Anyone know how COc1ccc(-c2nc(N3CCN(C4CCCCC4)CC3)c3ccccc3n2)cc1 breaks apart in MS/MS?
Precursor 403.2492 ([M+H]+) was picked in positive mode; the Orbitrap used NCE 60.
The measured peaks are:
MAJOR (>30%): 237.102 278.129
MODERATE (5-30%): 44.049 55.054 56.049 70.065 85.076 222.079 235.086 235.111 251.118 263.105 403.249
MINOR (<5%): 71.060 83.085 167.154 234.102 252.113 264.113 304.145
